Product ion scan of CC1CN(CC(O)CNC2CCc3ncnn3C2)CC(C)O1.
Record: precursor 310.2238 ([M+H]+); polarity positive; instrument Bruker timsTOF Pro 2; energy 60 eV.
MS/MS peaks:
dominant: 122.0720, 128.1076. intermediate: 70.0660, 71.0736, 78.0346, 82.0665, 84.0817, 86.0608, 94.0663, 95.0612, 96.0562, 98.0973, 110.0971, 120.0564, 124.0880, 151.0989, 172.1338. minor: 82.0414, 85.0899, 95.0730.
Collision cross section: 169.3
